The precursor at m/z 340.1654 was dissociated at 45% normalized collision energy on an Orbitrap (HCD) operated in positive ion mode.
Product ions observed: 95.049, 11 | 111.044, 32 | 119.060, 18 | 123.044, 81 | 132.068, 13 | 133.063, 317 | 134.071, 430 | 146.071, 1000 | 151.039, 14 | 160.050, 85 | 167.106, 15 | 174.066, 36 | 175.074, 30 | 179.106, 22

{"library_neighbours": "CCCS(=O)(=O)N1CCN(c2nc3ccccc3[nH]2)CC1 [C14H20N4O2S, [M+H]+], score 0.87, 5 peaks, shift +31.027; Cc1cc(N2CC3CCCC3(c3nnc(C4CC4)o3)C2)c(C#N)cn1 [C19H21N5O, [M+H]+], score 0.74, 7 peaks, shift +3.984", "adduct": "[M+H]+", "formula": "C19H21N3O3", "smiles": "CCCCOc1cccc(OCC(=O)Nc2nc3ccccc3[nH]2)c1"}
